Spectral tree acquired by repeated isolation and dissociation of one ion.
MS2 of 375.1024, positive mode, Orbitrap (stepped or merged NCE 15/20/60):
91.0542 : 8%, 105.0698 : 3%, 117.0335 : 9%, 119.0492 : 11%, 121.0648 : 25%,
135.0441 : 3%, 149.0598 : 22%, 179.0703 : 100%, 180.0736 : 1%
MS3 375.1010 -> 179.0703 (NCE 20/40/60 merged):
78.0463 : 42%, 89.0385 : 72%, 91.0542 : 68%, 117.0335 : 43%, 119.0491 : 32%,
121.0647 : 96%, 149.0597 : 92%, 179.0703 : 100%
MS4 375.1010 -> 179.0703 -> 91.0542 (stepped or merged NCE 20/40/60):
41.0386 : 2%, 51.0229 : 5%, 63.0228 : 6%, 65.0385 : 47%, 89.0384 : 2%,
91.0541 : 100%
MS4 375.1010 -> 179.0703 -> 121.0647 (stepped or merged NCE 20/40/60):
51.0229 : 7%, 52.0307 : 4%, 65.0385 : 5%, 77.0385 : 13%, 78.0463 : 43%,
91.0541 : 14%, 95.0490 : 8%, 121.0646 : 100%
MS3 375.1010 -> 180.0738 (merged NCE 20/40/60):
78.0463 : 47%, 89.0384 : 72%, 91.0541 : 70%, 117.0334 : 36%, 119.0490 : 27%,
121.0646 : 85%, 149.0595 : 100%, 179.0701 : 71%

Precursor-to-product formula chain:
C18H19N2O5S+ -(C8H8N2O2S)-> C10H11O3+ -(C3H4O3)-> C7H7+
C18H19N2O5S+ -(C8H8N2O2S)-> C10H11O3+ -(C2H2O2)-> C8H9O+
1. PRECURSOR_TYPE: [M+H]+
2. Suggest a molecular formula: C18H18N2O5S
3. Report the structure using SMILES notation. COC(=O)c1ccc(OC)c(CN2C=NS(=O)(=O)c3ccc(C)cc32)c1
